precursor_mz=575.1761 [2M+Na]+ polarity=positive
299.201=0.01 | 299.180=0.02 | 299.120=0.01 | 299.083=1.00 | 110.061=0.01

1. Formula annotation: C14H16N2O2S
2. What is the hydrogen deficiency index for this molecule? 8
3. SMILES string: O=C(NCc1cc2ccccc2s1)NC1CC(O)C1
4. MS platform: Bruker timsTOF Pro 2
5. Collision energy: 60 eV
6. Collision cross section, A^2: 225.8
